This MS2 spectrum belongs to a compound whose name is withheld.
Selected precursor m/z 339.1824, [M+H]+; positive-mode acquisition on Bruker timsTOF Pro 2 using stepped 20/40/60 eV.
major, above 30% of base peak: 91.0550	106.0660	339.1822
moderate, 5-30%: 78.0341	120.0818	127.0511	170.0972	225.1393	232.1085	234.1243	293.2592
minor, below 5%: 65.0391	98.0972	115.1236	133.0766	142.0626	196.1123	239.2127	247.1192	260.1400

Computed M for [M+H]+: 339.1824 - 1.0073 = 338.1751
Formula: C19H22N4O2, +2.5 ppm, RDBE 11 (one of 38 candidates at 10 ppm).
Product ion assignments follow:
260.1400 C14H18N3O2+, loss of C5H5N
234.1243 C12H16N3O2+, loss of C7H7N
232.1085 C12H14N3O2+, loss of C7H9N
225.1393 C15H17N2+, loss of C4H6N2O2
127.0511 C5H7N2O2+, loss of C14H16N2
120.0818 C8H10N+, loss of C11H13N3O2
106.0660 C7H8N+, loss of C12H15N3O2
91.0550 C7H7+, loss of C12H16N4O2; benzyl/tropylium
78.0341 C5H4N+, loss of C14H19N3O2
Hence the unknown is CC(c1ccccn1)N(CC(=O)N1CCNC1=O)Cc1ccccc1, corresponding to C19H22N4O2.
